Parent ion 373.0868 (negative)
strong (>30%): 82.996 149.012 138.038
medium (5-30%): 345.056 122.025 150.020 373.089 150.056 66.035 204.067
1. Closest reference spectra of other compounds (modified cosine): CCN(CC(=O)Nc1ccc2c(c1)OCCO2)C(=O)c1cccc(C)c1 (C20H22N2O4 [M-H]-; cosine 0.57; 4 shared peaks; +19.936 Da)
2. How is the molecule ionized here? [M-H]-
3. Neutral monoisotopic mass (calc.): 374.0936
4. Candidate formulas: C18H18N2O5S (+1.2 ppm), C16H20FO7P (+2.7 ppm), C21H17F3OS (-3.1 ppm), C14H22F3O4PS (+3.3 ppm); 71 CHNOPSFCl formulas within 5 ppm
5. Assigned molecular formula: C18H18N2O5S
6. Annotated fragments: 345.056 C16H13N2O5S-; 149.012 C7H3NO3-; 138.038 C7H8NS-; 122.025 C6H4NO2-; 82.996 C4H3S-
7. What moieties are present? amide, lactam, benzene ring, morpholine, thiophene
8. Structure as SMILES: O=C(Nc1ccc2c(c1)OCCO2)C1COCC(=O)N1Cc1cccs1
9. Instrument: Orbitrap ID-X
10. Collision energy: NCE 45
